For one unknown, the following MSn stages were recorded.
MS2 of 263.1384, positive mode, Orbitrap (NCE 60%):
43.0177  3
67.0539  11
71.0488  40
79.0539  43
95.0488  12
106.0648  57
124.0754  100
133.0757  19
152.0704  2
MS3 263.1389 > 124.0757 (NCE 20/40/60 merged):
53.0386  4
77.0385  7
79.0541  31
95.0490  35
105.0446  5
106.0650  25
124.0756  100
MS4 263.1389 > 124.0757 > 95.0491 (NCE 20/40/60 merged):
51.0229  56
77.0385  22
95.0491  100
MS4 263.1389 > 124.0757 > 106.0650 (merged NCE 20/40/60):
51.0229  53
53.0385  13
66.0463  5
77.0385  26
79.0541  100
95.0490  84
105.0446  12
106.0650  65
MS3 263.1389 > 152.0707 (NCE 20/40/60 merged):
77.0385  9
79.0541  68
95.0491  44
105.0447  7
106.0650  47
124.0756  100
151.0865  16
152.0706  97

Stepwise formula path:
C14H19N2O3+ -(C7H9NO2)-> C7H10NO+ -(CH3N)-> C6H7O+
C14H19N2O3+ -(C7H9NO2)-> C7H10NO+ -(H2O)-> C7H8N+
Adduct: [M+H]+
Formula: C14H18N2O3
Smiles: Cc1cc(C)nc(C(=O)NC2CC(CC(=O)O)C2)c1
